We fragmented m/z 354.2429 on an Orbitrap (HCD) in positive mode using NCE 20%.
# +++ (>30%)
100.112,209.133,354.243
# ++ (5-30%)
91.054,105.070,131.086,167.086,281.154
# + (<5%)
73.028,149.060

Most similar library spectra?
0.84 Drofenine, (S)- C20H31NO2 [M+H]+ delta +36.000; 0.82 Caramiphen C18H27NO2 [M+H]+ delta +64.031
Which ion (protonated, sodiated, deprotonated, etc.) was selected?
[M+H]+
Possible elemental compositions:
C23H31NO2 (+0.4 ppm), C18H31F4NO (+4.1 ppm), C13H32FN7OS (-4.8 ppm); 13 CHNOPSFCl formulas within 5 ppm
Determine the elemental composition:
C23H31NO2
What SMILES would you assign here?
CCCC(C(=O)OCCN(CC)CC)(c1ccccc1)c1ccccc1
Substance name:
proadifen
